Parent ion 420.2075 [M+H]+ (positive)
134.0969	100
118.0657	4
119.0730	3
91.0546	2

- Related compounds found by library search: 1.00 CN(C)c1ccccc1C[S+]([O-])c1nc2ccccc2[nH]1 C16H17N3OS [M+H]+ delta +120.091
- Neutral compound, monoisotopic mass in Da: 419.1991
- Which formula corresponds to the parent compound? C20H29N5O3S
- What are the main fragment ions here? 134.0969 C9H12N+; 118.0657 C8H8N+
- Detected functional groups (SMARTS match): amide; sulfone; tertiary amine; aniline nitrogen; benzene ring; pyrazole
- Proposed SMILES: Cc1cc(NC(=O)CN(C)Cc2ccccc2N(C)C)n(C2CCS(=O)(=O)C2)n1
- Which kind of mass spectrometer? Bruker timsTOF Pro 2
- Energy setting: 40 eV
- CCS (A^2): 202.6
